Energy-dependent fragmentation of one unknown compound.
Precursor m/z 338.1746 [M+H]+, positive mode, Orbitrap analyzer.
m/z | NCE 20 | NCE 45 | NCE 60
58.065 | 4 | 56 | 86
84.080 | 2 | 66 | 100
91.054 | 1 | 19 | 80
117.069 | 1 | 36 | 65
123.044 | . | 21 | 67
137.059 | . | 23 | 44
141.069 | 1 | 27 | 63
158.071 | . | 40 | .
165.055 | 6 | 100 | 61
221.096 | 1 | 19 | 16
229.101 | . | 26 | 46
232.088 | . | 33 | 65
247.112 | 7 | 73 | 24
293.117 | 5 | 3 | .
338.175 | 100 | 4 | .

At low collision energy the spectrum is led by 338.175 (C21H24NO3+); at high energy, 84.080 (C5H10N+) takes over.
What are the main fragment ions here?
247.112 C18H15O+; 232.088 C17H12O+; 229.101 C18H13+; 221.096 C16H13O+; 165.055 C9H9O3+; 141.069 C11H9+; 137.059 C8H9O2+; 123.044 C7H7O2+
Provide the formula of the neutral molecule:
C21H23NO3
Translate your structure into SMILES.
CN(C)CCC=C1c2ccccc2COc2ccc(CC(=O)O)cc21
Give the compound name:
Olopatadine
